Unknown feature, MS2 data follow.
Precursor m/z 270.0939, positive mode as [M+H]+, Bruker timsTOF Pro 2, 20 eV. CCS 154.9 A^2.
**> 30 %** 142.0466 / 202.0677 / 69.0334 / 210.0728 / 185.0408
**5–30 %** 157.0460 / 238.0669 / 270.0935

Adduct [M+H]+ -> M = 270.0939 - 1.0073 = 269.0866 Da
Elemental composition C13H13F2NO3 (+1.0 ppm, RDBE 7), picked from 23 formulas within 10 ppm.
Fragment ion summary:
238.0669 C12H10F2NO2+, loss of methanol (CH4O)
210.0728 C11H10F2NO+, loss of C2H4O2
202.0677 C9H10F2NO2+, loss of C4H4O
185.0408 C9H7F2O2+, loss of C4H7NO
157.0460 C8H7F2O+, loss of C5H7NO2
142.0466 C7H6F2N+, loss of C6H8O3
69.0334 C4H5O+, loss of C9H9F2NO2
Explained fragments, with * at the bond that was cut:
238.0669 *C(=O)C(NC(=O)C1CC1)c1cc(F)ccc1F
210.0728 *C(NC(=O)C1CC1)c1cc(F)ccc1F
202.0677 *NC(C(=O)OC)c1cc(F)ccc1F
185.0408 *C(C(=O)OC)c1cc(F)ccc1F
Best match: COC(=O)C(NC(=O)C1CC1)c1cc(F)ccc1F [C13H13F2NO3]
